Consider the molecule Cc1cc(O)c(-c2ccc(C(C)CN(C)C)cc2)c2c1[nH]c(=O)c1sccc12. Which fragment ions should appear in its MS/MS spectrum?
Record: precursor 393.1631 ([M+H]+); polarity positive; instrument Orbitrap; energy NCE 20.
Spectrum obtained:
58.0650=0.08|306.0579=0.02|320.0736=0.07|348.1046=0.61|393.1623=1.00
